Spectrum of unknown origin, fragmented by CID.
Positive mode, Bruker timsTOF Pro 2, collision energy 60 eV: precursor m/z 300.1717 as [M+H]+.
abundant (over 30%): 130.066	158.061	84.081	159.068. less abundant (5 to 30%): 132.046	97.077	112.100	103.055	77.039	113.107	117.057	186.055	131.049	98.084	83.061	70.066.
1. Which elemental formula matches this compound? C17H21N3O2
2. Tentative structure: CC1CN(C(=O)Cn2ccc(=O)c3ccccc32)CC(C)N1
